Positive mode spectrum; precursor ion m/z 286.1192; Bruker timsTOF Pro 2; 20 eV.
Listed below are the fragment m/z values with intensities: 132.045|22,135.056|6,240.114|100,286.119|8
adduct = [M+H]+
formula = C15H15N3O3
fragments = 240.114 C14H14N3O+; 135.056 C7H7N2O+; 132.045 C8H6NO+
groups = carboxylic acid, amide, benzene ring, pyrazole
smiles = O=C(O)Cc1cccc(NC(=O)c2cnn(C3CC3)c2)c1
